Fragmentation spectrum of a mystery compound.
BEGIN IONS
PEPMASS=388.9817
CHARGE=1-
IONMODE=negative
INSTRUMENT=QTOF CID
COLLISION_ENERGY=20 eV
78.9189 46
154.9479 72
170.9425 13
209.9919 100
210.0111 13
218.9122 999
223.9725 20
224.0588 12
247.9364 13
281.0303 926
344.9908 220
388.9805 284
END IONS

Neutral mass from [M-H]-: 388.9817 + 1.0073 = 389.9890 Da.
The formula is C13H15BrN2O5S (+1.2 ppm, RDBE 7).
Annotated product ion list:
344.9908 C12H14BrN2O3S-, loss of carbon dioxide (CO2)
218.9122 C6H4BrO2S-, loss of C7H10N2O3
78.9189 Br-, loss of C13H14N2O5S; bromide
Here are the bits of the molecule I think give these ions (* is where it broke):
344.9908 *c1cc(Br)cc(S(=O)(=O)N(C)CC(=O)NC2CC2)c1
218.9122 *c1cc(Br)cc(S(*)(=O)=O)c1
We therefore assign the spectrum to CN(CC(=O)NC1CC1)S(=O)(=O)c1cc(Br)cc(C(=O)O)c1, a compound of formula C13H15BrN2O5S.
